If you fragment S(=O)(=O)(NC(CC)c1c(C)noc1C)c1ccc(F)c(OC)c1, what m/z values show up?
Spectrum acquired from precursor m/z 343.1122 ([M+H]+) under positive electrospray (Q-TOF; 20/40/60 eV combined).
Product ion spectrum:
{77.039, 107} "C6H5+"
{79.055, 52} "C6H7+"
{80.050, 113} "C5H6N+"
{81.058, 101} "C5H7N+"
{94.066, 78} "C6H8N+"
{95.030, 98} "C6H4F+"
{95.073, 91} "C6H9N+"
{96.081, 378} "C6H10N+"
{98.060, 265} "C5H8NO+"
{107.061, 58}
{110.016, 51} "C6H3FO+"
{125.040, 266} "C7H6FO+"
{125.072, 75}
{138.092, 1000}
{189.002, 244} "C7H6FO3S+"
{246.060, 452} "C10H13FNO3S+"
{343.113, 683} "C15H20FN2O4S+"
CCS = 177.3
